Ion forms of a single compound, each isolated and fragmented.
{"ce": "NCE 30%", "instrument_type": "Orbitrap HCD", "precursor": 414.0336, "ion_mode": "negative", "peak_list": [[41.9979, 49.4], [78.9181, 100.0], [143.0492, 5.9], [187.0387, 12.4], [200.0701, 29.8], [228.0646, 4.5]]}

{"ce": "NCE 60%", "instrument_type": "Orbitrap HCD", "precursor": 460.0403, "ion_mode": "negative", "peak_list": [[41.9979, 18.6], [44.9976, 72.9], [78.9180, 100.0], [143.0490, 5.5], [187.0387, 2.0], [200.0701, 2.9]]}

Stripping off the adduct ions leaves 415.0409 from 414.0336 as [M-H]-; 415.0421 from 460.0403 as [M+HCOO]-.
{"formula": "C20H18BrNO4", "fragments": "from the [M-H]- precursor, 228.0646 C13H10NO3-, 200.0701 C12H10NO2-, 143.0492 C10H7O-, 78.9181 Br-, 41.9979 CNO-", "smiles": "COc1ccc(Br)c(C(=O)NCC(O)c2ccc(-c3ccco3)cc2)c1"}
